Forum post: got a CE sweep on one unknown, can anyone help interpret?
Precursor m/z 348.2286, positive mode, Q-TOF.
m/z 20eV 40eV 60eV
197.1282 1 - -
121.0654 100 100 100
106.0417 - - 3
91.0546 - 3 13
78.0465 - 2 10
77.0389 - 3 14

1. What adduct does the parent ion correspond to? [M+H]+
2. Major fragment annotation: 121.0654 C8H9O+, 91.0546 C7H7+, 78.0465 C6H6+, 77.0389 C6H5+
3. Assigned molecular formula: C19H29N3O3
4. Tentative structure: COc1ccc(CN(C)C(=O)NCCNC(=O)CC2CCCC2)cc1
5. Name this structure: 2-cyclopentyl-N-[2-({[(4-methoxyphenyl)methyl](methyl)carbamoyl}amino)ethyl]acetamide
